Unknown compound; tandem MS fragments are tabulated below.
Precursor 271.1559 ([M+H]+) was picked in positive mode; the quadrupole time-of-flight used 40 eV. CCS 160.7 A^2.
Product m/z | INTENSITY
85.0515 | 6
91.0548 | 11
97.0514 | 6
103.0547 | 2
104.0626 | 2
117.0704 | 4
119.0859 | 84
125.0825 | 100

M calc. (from [M+H]+): 271.1559 - 1.0073 = 270.1486 Da
Against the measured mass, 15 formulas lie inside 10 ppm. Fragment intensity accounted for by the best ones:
C15H18N4O +2.1 ppm, 100%
C12H19FN4O2 -2.1 ppm, 100%
C8H15FN10 +7.8 ppm, 100%
Tie-break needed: C15H18N4O = C8H15FN10 on fragment coverage. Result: C15H18N4O (+2.1 ppm, RDBE 9).
Formulas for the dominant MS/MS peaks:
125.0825 C5H9N4+, loss of C10H10O
119.0859 C9H11+, loss of C6H8N4O
117.0704 C9H9+, loss of C6H10N4O
97.0514 C3H5N4+, loss of C12H14O
91.0548 C7H7+, loss of C8H12N4O; benzyl/tropylium
85.0515 C2H5N4+, loss of C13H14O
Product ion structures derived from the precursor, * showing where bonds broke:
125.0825 *Nc1nncn1C1CC1
119.0859 *Cc1cc(C)ccc1C
117.0704 *Cc1cc(C)ccc1C
85.0515 *Nc1nncn1*
The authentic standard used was N-(4-cyclopropyl-4H-1,2,4-triazol-3-yl)-2-(2,5-dimethylphenyl)acetamide, C15H18N4O, SMILES Cc1ccc(C)c(CC(=O)Nc2nncn2C2CC2)c1.
